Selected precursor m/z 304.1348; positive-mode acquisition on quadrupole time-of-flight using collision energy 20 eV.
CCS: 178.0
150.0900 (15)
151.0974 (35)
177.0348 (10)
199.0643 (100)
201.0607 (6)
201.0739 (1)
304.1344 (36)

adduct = [M+Na]+
formula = C15H23NO2S
name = N-tert-butyl-2-[(3-methylphenyl)methanesulfinyl]propanamide
smiles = Cc1cccc(CS(=O)C(C)C(=O)NC(C)(C)C)c1
